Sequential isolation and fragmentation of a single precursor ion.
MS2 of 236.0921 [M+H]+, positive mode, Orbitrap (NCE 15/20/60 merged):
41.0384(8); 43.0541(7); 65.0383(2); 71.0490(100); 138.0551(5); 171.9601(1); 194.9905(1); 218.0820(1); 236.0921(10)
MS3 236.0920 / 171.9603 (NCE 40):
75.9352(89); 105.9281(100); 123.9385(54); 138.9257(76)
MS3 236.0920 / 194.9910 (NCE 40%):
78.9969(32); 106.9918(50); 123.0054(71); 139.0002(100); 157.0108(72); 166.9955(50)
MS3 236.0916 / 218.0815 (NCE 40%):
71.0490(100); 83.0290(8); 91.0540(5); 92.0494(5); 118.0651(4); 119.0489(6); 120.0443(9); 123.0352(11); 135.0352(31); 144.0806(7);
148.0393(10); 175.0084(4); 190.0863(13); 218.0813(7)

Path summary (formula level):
C12H14NO4+, minus H2O gives C12H12NO3+
Question: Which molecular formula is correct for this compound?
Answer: C12H13NO4
Question: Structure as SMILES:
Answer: O=C(O)c1cccc(NC(=O)C2CCCO2)c1
